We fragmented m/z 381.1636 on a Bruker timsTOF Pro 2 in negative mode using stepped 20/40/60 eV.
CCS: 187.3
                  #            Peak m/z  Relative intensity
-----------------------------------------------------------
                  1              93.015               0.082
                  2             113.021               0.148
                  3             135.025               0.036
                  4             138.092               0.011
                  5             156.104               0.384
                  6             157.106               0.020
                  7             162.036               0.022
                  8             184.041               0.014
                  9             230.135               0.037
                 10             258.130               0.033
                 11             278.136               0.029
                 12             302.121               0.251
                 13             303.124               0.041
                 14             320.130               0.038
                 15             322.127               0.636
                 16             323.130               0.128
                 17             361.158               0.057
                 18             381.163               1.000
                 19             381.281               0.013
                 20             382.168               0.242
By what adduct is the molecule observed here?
[M-H]-
Elemental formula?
C19H24F2N2O4
Structure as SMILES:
CC(=O)NC(CC(=O)N1CCCC(CCC(=O)O)C1)c1c(F)cccc1F
